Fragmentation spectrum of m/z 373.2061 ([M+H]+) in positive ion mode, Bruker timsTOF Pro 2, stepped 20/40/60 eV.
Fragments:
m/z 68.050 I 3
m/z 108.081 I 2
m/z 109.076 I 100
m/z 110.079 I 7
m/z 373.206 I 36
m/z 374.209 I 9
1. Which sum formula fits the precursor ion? C20H29N4OS+
2. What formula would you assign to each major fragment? 109.076 C6H9N2+; 68.050 C4H6N+
3. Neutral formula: C20H28N4OS
4. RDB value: 9
5. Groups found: amide; tertiary amine; piperidine; thiophene; pyrazole
6. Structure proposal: CC(=O)N(Cc1ccsc1)C1CC12CCN(Cc1cn(C)nc1C)CC2
